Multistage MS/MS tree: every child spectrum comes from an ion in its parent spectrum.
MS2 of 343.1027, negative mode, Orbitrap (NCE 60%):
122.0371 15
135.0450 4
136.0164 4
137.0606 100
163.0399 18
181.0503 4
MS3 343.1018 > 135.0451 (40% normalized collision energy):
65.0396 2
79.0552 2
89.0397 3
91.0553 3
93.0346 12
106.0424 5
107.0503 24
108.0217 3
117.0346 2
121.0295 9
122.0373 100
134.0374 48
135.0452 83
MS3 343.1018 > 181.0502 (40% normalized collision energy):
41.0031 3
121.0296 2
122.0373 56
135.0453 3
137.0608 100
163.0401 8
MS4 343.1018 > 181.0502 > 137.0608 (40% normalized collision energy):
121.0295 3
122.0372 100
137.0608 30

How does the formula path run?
C15H19O9- -(C7H12O7)-> C8H7O2-
C15H19O9- -(C6H10O5)-> C9H9O4- -(CO2)-> C8H9O2-
Adduct	[M-H]-
Formula	C15H20O9
Smiles	O=C(O)CCc1cccc(O)c1OC1OC(CO)C(O)C(O)C1O
